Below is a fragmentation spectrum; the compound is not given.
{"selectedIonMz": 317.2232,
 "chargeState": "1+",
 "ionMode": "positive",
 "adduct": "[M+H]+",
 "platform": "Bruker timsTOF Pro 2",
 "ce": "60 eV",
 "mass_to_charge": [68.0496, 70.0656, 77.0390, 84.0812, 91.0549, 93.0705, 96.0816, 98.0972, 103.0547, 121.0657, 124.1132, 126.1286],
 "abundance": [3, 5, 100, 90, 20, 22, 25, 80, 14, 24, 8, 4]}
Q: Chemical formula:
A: C19H28N2O2
Q: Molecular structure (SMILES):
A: CC(Oc1ccccc1)C(=O)N1CCC(CN2CCCC2)CC1
